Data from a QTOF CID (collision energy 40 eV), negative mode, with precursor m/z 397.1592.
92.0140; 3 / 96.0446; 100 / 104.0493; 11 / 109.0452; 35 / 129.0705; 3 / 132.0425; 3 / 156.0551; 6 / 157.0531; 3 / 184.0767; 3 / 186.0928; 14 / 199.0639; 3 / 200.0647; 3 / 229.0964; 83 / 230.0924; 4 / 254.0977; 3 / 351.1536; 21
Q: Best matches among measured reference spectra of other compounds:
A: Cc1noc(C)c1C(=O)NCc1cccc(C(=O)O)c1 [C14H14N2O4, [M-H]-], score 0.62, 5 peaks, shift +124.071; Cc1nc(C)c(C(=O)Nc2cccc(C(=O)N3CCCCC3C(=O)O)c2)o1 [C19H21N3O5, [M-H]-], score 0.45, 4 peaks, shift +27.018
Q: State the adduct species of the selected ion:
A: [M+HCOO]-
Q: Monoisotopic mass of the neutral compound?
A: 352.1587
Q: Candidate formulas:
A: C15H27Cl2FN4 (+3.7 ppm), C11H25N6O5P (-4.0 ppm), C12H24N4O8 (+4.5 ppm), C23H25ClO (+4.6 ppm), C21H21FN2O2 (+6.5 ppm); 56 CHNOPSFCl formulas within 10 ppm
Q: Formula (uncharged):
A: C21H21FN2O2
Q: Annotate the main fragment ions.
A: 351.1536 C21H20FN2O2-, 229.0964 C13H13N2O2-, 199.0639 C12H9NO2-, 186.0928 C12H12NO-, 157.0531 C10H7NO-, 109.0452 C7H6F-, 104.0493 C7H6N-, 96.0446 C5H6NO-
Q: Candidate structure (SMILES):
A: NCc1cc(C(=O)NC(CCc2cccc(F)c2)c2ccccc2)co1
